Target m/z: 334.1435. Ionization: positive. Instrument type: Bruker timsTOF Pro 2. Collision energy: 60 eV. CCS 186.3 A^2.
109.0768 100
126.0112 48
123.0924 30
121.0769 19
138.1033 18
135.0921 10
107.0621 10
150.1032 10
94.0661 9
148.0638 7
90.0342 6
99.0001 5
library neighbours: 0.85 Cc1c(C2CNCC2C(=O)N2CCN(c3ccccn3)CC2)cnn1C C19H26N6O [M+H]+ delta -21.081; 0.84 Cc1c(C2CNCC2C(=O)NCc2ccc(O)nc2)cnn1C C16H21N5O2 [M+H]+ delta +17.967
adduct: [M+H]+
candidate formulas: C16H20ClN5O (+1.8 ppm), C14H19N7OS (-2.9 ppm), C11H20ClF4N5 (+5.7 ppm), C15H21F2NO5 (-7.7 ppm); 54 CHNOPSFCl formulas within 10 ppm
formula: C16H20ClN5O
fragments: 150.1032 C8H12N3+, 138.1033 C7H12N3+, 135.0921 C8H11N2+, 126.0112 C6H5ClN+, 123.0924 C7H11N2+, 109.0768 C6H9N2+, 94.0661 C6H8N+, 90.0342 C6H4N+
smiles: Cc1c(C2CNCC2C(=O)NCc2ccc(Cl)cn2)cnn1C
